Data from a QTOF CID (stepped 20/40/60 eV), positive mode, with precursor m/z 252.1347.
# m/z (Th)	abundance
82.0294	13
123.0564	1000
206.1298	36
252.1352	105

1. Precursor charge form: [M+H]+
2. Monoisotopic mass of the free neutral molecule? 251.1270
3. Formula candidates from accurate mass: C12H17N3O3 (+1.7 ppm), C11H22ClNO3 (-5.6 ppm), C10H14FN7 (-8.2 ppm), C12H20ClF2N (+8.7 ppm), C12H17F4N (-9.1 ppm); 9 CHNOPSFCl formulas within 10 ppm
4. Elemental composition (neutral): C12H17N3O3
5. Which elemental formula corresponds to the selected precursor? C12H18N3O3+
6. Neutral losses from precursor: CH2O2 (formic acid (or H2O + CO)) to 206.1298
7. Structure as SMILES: Cc1c(C(=O)N2CCC(C)(C(=O)O)C2)cnn1C
